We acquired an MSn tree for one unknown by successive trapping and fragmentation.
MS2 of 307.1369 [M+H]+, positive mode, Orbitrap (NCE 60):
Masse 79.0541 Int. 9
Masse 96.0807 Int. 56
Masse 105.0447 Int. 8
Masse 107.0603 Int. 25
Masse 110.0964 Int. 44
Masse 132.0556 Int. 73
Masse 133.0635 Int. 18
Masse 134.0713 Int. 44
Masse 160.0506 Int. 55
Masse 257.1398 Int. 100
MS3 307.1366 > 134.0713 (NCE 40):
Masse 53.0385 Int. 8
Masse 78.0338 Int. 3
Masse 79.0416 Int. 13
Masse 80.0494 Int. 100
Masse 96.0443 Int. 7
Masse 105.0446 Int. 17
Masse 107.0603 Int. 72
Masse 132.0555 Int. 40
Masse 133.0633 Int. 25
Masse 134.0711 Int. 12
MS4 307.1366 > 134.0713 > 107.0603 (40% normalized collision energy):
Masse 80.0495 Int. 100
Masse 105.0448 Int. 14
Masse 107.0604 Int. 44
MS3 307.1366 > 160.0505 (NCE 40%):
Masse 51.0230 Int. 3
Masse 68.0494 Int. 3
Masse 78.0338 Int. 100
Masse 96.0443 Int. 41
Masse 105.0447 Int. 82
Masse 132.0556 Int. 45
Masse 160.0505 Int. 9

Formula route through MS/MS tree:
C15H17F2N4O+ -(C8H9F2NO)-> C7H8N3+ -(CHN)-> C6H7N2+
C15H17F2N4O+ -(C7H11F2N)-> C8H6N3O+
FORMULA	C15H16F2N4O
SMILES	O=C(Cn1ncc2ncccc21)N1CCC2(CC1)CC2(F)F
